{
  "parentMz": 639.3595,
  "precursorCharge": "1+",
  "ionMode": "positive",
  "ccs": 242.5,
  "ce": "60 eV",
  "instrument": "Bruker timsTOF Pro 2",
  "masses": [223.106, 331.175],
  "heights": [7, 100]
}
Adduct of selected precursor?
[2M+Na]+
What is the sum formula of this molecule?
C15H24N4O3
For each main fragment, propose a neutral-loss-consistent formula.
331.175 C15H24N4NaO3+; 223.106 C9H16N2NaO3+
2D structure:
COC1CCCCN(CC(=O)NCc2cn(C)nc2C)C1=O
